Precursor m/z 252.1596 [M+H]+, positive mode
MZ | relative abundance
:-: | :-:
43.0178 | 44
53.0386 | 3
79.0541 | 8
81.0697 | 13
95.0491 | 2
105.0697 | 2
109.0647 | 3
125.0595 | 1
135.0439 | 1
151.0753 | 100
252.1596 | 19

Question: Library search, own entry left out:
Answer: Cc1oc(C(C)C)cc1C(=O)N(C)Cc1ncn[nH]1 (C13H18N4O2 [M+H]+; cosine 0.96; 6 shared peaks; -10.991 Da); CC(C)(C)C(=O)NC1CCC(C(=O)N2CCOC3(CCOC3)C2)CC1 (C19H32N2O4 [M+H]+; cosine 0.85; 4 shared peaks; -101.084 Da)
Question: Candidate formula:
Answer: C14H21NO3
Question: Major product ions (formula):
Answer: 151.0753 C9H11O2+; 81.0697 C6H9+; 79.0541 C6H7+; 53.0386 C4H5+; 43.0178 C2H3O+
Question: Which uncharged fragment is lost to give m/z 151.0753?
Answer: C5H11NO
Question: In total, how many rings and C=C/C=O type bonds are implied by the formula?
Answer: 5
Question: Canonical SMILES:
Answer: o1c(C(C)C)cc(C(=O)NCC2CCCO2)c1C
Question: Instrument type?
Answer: Orbitrap ID-X, MSn scans merged into one pseudo-MS2
Question: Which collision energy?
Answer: stepped or merged NCE 20/30/40/60
